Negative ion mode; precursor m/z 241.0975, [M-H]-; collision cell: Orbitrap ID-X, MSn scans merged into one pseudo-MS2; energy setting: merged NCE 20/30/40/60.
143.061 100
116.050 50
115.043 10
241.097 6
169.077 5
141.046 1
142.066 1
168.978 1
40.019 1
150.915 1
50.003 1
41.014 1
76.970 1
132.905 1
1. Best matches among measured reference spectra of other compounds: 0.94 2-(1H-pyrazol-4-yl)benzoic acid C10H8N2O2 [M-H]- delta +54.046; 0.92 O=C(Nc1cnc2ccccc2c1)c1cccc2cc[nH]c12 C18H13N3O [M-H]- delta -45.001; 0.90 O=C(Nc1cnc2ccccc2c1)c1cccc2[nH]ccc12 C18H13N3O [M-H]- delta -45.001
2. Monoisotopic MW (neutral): 242.1055
3. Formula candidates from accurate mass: C9H15ClN6 (+0.4 ppm), C11H18ClF3 (-0.6 ppm), C9H14F4N2O (+2.3 ppm), C14H14N2O2 (-3.1 ppm); 7 CHNOPSFCl formulas within 5 ppm
4. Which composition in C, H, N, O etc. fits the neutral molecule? C14H14N2O2
5. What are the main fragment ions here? 169.077 C11H9N2-, 143.061 C9H7N2-
6. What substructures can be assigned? carboxylic acid; benzene ring; pyrazole
7. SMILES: O=C(O)C1CCC1n1cc(-c2ccccc2)cn1
